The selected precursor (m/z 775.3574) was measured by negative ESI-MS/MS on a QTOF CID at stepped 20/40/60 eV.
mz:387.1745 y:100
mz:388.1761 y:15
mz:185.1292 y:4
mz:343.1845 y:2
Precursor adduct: [2M-H]-. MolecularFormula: C21H28N2O3S. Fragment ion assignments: 387.1745 C21H27N2O3S-; 185.1292 C9H17N2O2-. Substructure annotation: carboxylic acid; amide; tertiary amine; benzene ring; thiophene. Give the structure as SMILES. CN(CC(=O)O)C1CCCN(C(=O)CCCc2csc3ccccc23)CC1. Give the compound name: 2-({1-[4-(1-benzothiophen-3-yl)butanoyl]azepan-4-yl}(methyl)amino)acetic acid.
